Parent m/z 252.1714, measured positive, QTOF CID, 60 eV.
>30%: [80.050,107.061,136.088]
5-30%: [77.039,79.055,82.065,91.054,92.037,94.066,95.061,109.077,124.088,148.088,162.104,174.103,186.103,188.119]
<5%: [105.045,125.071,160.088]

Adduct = [M+H]+
Neutral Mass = 251.1634
Fragments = 174.103 C10H12N3+; 148.088 C8H10N3+; 136.088 C7H10N3+; 124.088 C6H10N3+; 107.061 C6H7N2+; 94.066 C6H8N+; 92.037 C5H4N2+; 80.050 C5H6N+
Formula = C13H21N3O2
Rdbe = 5
Smiles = c1(C)cnc(NCC(CO)C2CCOC2)nc1C
Name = 3-[(4,5-dimethylpyrimidin-2-yl)amino]-2-(oxolan-3-yl)propan-1-ol
